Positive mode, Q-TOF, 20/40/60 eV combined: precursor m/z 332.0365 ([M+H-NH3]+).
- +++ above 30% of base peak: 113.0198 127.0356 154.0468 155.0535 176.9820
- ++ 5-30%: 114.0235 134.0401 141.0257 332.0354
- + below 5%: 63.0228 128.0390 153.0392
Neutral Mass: 348.0556
Precursor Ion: C14H10F4NO2S+
Fragments: 176.9820 C6H3F2O2S+, 154.0468 C8H6F2N+, 134.0401 C8H5FN+, 127.0356 C7H5F2+, 113.0198 C6H3F2+
Formula: C14H12F4N2O2S
Rdbe: 8
Groups: primary amine; sulfonamide; benzene ring; aryl fluoride
Smiles: C(NS(=O)(=O)c1cccc(F)c1F)C(N)c1ccc(F)cc1F
